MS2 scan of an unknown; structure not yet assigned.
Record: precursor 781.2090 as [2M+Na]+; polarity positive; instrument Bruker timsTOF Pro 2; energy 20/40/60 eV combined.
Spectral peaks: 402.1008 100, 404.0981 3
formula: C19H17N5O2S
smiles: Cn1cc(CCOC(=O)c2csc(-c3cnn(-c4ccccc4)c3)n2)cn1
